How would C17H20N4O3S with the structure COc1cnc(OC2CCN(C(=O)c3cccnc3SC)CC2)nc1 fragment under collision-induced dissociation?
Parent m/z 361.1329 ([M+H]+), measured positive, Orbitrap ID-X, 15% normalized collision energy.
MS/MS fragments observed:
large (>30%): 235.090 | medium (5-30%): 127.050 152.016 361.132 | small (<5%): 233.074
